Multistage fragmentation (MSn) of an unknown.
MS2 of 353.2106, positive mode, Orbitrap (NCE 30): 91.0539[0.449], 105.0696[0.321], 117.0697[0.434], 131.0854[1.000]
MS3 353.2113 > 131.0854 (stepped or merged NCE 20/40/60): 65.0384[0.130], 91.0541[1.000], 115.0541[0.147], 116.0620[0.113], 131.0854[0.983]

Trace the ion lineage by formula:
C23H29O3+ -(C13H18O3)-> C10H11+
What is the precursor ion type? [M+H-2H2O]+. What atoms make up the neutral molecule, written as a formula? C23H32O5. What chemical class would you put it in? Lipids and lipid-like molecules / Fatty Acyls. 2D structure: O=C(O)CCCC=CCC1C(O)CC(O)C1C=CC(O)CCc1ccccc1. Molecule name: Bimatoprost Acid.
